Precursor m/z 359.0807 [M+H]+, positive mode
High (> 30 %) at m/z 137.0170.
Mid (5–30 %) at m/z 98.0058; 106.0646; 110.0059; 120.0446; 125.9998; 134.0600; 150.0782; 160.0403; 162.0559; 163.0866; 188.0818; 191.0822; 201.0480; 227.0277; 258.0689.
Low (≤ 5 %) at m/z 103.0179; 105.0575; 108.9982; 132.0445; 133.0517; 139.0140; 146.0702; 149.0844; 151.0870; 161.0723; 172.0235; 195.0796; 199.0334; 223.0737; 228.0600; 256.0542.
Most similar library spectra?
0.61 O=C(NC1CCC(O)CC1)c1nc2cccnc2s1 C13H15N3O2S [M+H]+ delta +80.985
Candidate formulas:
C16H14N4O4S (-0.4 ppm), C17H15N2O5P (+4.4 ppm), C18H18ClF3S (-9.9 ppm); 131 CHNOPSFCl formulas within 10 ppm
MolecularFormula:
C16H14N4O4S
Key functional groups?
amide; benzene ring; thiophene
Candidate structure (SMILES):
CNC(=O)c1ccc(NC(=O)Cn2c(-c3cccs3)noc2=O)cc1
Instrument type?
Bruker timsTOF Pro 2
Collision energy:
40 eV
Collision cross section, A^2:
190.5
